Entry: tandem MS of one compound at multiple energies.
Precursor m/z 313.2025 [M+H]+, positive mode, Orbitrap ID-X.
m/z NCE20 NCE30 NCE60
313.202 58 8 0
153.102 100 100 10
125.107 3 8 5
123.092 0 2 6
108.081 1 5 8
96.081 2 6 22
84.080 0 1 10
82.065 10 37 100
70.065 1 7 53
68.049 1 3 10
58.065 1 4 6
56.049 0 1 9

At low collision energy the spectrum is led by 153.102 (C8H13N2O+); at high energy, 82.065 (C5H8N+) takes over.
1. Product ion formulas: 153.102 C8H13N2O+; 96.081 C6H10N+; 84.080 C5H10N+; 82.065 C5H8N+; 70.065 C4H8N+
2. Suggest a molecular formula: C18H24N4O
3. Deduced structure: CC(C)c1nc2ccccc2n1C1CN(C2CCCNC2=O)C1
